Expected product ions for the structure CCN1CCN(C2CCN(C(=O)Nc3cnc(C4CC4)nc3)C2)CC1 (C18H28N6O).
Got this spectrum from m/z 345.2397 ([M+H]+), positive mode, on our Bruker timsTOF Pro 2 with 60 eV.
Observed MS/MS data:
79.0302 <8%>[C4H3N2+]  97.0771 <7%>[C5H9N2+]  106.0411 <14%>[C5H4N3+]  107.0612 <14%>[C6H7N2+]  111.0928 <7%>[C6H11N2+]  112.1003 <8%>[C6H12N2+]  134.0359 <70%>[C6H4N3O+]  162.0671 <100%>[C8H8N3O+]
Ion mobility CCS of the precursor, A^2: 185.7
